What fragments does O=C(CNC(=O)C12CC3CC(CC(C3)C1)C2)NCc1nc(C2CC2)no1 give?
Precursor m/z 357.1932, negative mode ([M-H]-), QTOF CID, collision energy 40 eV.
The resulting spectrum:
Peak	m/z	norm. int.	ion
1	71.024	13.5	C2H3N2O-
2	111.020	12.3	C4H3N2O2-
3	178.123	8.6	C11H16NO-
4	218.119	100.0	C13H16NO2-
5	235.145	86.8	C13H19N2O2-
6	247.145	14.3	C14H19N2O2-
7	290.152	7.6
